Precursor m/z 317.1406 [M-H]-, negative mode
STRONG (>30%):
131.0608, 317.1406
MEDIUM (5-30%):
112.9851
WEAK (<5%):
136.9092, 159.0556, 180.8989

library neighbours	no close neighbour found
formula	C19H18N4O
fragments	131.0608 C8H7N2-
rdbe	13
smiles	O=C(NCCn1ccc2ccccc21)Nc1c[nH]c2ccccc12
instrument	Orbitrap ID-X
collision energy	NCE 20
